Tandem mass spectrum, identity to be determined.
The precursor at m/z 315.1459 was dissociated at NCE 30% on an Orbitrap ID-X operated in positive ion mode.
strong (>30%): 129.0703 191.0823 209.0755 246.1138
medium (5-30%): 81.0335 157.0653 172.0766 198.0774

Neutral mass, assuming [M+H]+: 315.1459 - 1.0073 = 314.1386 Da.
Filtering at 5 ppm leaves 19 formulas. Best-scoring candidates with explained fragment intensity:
C9H24ClN6O2P -0.2 ppm, 79%
C11H21F3N4OS -0.6 ppm, 56%
C13H19FN4O4 -1.3 ppm, 76%
C8H20ClFN8O2 +1.4 ppm, 79%
C16H18N4O3 +2.3 ppm, 84%
Scoring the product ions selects C16H18N4O3 (mass error +2.3 ppm, RDBE 10).
Fragment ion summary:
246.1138 C14H16NO3+, loss of C2H3N3
172.0766 C11H10NO+, loss of C5H9N3O2
157.0653 C11H9O+, loss of C5H10N4O2
129.0703 C10H9+, loss of C6H10N4O3
81.0335 C5H5O+, loss of C11H14N4O2
Proposed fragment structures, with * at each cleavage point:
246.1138 *CCC(=O)N1CC(C(=O)O)C(c2ccccc2)C1
Annotation: c1ccccc1C1CN(C(=O)CCn2ccnn2)CC1C(=O)O, C16H18N4O3
